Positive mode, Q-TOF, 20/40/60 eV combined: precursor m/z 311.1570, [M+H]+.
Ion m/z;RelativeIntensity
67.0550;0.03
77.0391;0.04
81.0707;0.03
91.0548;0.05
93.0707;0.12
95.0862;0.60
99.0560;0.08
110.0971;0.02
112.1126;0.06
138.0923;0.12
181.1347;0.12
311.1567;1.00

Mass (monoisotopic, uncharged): 310.1493. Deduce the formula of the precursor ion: C16H21F2N2O2+. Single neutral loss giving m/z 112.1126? C9H7F2NO2. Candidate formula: C16H20F2N2O2. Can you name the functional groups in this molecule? urea; benzene ring; aryl fluoride. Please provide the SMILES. O=C(NCCOc1ccc(F)cc1F)N1CC(CC2CC2)C1. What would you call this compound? 3-(cyclopropylmethyl)-N-[2-(2,4-difluorophenoxy)ethyl]azetidine-1-carboxamide.
